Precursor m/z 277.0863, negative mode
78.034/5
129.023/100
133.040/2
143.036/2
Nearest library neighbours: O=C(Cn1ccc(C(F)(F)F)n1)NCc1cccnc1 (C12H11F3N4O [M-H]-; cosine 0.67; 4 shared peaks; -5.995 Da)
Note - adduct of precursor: [M-H]-
exact_mass_neutral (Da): 278.0934
Possible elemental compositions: C10H18N2O5S (-0.2 ppm), C13H15ClN4O (+0.5 ppm), C8H12F2N6O3 (-1.1 ppm), C10H15F5O3 (-2.0 ppm), C18H14O3 (-2.6 ppm); 32 CHNOPSFCl formulas within 10 ppm
Formula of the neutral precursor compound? C13H15ClN4O
Fragment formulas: 129.023 C5H6ClN2-, 78.034 C5H4N-
Structural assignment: Cc1nn(CC(=O)NCc2ccncc2)c(C)c1Cl
Which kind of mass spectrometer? Bruker timsTOF Pro 2
Energy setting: 40 eV
Collision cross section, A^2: 166.9
